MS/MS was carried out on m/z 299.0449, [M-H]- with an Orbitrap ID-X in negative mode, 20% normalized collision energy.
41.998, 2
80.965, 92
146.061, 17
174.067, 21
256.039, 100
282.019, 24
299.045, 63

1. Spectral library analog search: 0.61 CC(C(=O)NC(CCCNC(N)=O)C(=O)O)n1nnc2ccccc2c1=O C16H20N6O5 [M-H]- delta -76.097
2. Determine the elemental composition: C10H12N4O5S
3. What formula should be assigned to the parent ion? C10H11N4O5S-
4. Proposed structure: CN1c2cc(O)c(N=NC(N)=O)cc2CC1S(=O)(=O)O
5. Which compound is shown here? Carbazochrome sulfonic acid
